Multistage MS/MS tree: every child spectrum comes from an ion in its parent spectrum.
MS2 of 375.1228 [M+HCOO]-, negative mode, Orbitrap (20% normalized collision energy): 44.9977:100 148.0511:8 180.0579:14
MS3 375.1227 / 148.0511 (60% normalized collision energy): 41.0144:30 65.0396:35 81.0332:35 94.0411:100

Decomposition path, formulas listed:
C18H20ClN4O3-, minus C11H14ClNO2 gives C7H6N3O-
Q: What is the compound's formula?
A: C17H19ClN4O
Q: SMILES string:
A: CC1(C)CN(C(=O)C2CCc3nncn3C2)c2cccc(Cl)c21
